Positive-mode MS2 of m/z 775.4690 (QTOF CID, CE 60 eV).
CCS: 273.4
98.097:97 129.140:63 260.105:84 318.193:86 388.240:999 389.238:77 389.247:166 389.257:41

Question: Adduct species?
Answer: [2M+H]+
Question: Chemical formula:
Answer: C25H29N3O
Question: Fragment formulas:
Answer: 388.240 C25H30N3O+, 260.105 C18H14NO+, 129.140 C7H17N2+, 98.097 C6H12N+
Question: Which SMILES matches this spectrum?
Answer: Cc1nc2ccccc2c(-c2ccccc2)c1CC(=O)N(C)C1CCN(C)CC1
